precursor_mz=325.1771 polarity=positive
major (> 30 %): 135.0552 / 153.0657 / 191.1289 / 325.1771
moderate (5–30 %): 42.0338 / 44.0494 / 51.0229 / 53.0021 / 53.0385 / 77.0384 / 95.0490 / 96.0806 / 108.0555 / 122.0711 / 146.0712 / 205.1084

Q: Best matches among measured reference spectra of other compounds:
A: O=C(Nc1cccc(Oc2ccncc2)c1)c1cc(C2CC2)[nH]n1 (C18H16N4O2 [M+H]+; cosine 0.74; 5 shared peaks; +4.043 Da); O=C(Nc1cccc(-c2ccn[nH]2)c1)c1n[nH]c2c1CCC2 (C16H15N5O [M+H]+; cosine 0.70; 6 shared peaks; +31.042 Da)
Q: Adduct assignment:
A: [M+H]+
Q: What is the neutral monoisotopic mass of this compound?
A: 324.1699
Q: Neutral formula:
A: C17H20N6O
Q: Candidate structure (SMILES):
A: O=C(c1cc(C2CC2)[nH]n1)N1CC2CN(c3ncccn3)CC2C1
Q: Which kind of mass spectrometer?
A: Orbitrap ID-X, MSn scans merged into one pseudo-MS2
Q: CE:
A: stepped or merged NCE 20/40/45/60
